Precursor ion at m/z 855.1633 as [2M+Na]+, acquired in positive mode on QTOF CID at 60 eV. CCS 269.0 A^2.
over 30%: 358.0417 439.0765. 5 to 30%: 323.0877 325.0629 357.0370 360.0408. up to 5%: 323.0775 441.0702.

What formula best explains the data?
C20H20N2O4S2
Q: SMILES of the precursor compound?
CC1CCc2c(sc3nc(SC4CCOC4=O)n(Cc4ccco4)c(=O)c23)C1
